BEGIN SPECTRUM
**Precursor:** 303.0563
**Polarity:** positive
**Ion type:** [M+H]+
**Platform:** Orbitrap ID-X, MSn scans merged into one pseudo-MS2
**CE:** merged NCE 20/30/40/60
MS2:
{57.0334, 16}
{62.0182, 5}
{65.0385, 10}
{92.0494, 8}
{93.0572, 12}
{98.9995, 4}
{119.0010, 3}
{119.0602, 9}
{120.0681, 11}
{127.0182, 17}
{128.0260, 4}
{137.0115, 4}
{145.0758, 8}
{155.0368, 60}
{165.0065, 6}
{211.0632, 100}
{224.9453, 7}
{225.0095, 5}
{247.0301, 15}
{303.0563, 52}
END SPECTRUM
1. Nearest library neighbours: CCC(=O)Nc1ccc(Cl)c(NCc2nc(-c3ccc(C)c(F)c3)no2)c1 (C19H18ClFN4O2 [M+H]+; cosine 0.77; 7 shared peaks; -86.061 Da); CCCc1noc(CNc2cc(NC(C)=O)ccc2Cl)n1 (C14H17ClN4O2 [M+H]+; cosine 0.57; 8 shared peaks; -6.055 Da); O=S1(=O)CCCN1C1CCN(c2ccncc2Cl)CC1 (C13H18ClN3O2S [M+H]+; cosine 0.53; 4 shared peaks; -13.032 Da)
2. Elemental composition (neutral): C12H15ClN2O3S
3. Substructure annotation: amide; aniline nitrogen; sulfonamide; benzene ring; aryl chloride
4. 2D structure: CCC(=O)Nc1ccc(Cl)c(N2CCCS2(=O)=O)c1
